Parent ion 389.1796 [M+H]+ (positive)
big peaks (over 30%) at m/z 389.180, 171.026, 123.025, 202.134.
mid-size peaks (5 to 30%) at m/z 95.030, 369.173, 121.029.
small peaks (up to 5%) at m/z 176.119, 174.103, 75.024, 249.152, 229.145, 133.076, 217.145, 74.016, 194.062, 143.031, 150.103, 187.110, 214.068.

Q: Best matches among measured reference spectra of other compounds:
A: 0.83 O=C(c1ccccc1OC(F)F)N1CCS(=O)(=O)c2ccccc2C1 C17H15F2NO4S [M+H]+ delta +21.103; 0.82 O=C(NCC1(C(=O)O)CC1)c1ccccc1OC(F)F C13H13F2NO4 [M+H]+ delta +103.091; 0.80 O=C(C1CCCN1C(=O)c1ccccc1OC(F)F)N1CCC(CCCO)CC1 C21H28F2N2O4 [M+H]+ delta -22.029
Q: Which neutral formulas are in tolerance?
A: C18H28O9 (-2.6 ppm), C20H22F2N4O2 (+3.2 ppm), C15H31F2N2O3PS (-9.7 ppm); 99 CHNOPSFCl formulas within 10 ppm
Q: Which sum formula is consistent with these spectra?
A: C20H22F2N4O2
Q: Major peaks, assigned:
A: 369.173 C20H22FN4O2+, 202.134 C12H16N3+, 176.119 C10H14N3+, 174.103 C10H12N3+, 171.026 C8H5F2O2+, 121.029 C7H5O2+, 95.030 C6H4F+
Q: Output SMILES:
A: O=C(c1ccccc1OC(F)F)N1CCN(c2ncc3c(n2)CCCC3)CC1
Q: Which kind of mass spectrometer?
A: Bruker timsTOF Pro 2
Q: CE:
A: 20/40/60 eV combined
